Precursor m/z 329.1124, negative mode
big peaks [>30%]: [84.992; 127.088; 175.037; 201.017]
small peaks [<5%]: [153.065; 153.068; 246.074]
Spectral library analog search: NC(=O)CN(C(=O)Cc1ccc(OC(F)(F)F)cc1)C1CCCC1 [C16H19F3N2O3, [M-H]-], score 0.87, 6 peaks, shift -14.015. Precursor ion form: [M-H]-. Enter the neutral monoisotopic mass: 330.1191. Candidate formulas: C10H23N2O8P (+1.4 ppm), C15H17F3N2O3 (+1.7 ppm), C12H19ClN6O3 (-3.1 ppm), C12H24ClFN2O3S (+5.0 ppm), C13H14F4N6 (-5.8 ppm); 65 CHNOPSFCl formulas within 10 ppm. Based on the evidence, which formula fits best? C15H17F3N2O3. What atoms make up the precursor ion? C15H16F3N2O3-. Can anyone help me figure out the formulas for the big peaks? 201.017 C9H4F3O2-; 175.037 C8H6F3O-; 127.088 C6H11N2O-; 84.992 CF3O-. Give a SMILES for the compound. CN(CC(=O)NC1CC1)C(=O)Cc1ccc(OC(F)(F)F)cc1. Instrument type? Bruker timsTOF Pro 2. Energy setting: 20 eV. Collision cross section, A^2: 176.2.
